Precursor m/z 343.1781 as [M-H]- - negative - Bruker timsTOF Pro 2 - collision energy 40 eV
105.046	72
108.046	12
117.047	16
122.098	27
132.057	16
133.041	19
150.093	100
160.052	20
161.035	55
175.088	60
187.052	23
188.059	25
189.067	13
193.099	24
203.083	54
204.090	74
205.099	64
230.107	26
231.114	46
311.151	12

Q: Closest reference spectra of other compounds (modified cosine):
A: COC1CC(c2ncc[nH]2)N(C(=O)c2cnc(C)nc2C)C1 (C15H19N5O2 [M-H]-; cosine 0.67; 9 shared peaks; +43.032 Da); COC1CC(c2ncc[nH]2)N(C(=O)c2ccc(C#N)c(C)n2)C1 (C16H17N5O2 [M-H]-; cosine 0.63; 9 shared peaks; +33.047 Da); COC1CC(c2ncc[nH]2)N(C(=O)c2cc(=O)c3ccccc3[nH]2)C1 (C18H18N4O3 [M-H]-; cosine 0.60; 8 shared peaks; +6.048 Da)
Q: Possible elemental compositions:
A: C18H24N4O3 (+1.6 ppm), C12H25N8O2P (+4.6 ppm), C13H24F4N4O2 (+5.3 ppm), C17H28O7 (+5.4 ppm), C15H28N4O3S (-8.2 ppm); 43 CHNOPSFCl formulas within 10 ppm
Q: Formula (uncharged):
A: C18H24N4O3
Q: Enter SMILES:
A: COC1CC(c2ncc[nH]2)N(C(=O)c2cc(O)nc(CC(C)C)c2)C1
